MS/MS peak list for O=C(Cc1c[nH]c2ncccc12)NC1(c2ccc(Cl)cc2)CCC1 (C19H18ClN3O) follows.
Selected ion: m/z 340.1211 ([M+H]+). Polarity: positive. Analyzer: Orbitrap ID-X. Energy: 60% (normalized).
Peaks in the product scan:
176.0820	2
159.0552	34
154.0417	3
132.0680	84
131.0602	100
